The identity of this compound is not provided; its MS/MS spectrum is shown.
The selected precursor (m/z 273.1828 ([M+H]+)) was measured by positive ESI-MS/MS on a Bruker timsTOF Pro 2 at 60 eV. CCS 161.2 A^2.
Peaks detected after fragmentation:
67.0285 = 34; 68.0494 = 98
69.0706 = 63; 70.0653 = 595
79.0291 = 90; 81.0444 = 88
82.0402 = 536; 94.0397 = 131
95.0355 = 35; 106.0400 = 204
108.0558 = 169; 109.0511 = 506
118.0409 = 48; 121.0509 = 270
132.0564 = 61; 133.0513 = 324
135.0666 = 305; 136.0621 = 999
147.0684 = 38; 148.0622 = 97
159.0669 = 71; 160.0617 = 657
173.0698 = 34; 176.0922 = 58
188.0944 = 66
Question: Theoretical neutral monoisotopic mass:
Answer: 272.1749
Question: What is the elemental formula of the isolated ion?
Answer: C14H21N6+
Question: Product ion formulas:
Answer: 160.0617 C7H6N5+, 148.0622 C6H6N5+, 136.0621 C5H6N5+, 133.0513 C6H5N4+, 121.0509 C5H5N4+, 81.0444 C4H5N2+, 70.0653 C4H8N+, 68.0494 C4H6N+
Question: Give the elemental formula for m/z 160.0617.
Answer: C7H6N5+
Question: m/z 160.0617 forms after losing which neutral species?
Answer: C7H15N
Question: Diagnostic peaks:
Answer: 70.0653 = pyrrolinium (proline/pyrrolidine immonium)
Question: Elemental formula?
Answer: C14H20N6
Question: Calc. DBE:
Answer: 8
Question: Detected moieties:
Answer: tertiary amine, aniline nitrogen, pyrrolidine
Question: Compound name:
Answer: 1-cyclopentyl-N-{[1,2,4]triazolo[4,3-a]pyrazin-8-yl}pyrrolidin-3-amine
Question: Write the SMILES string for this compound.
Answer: C1(Nc2nccn3cnnc23)CCN(C2CCCC2)C1
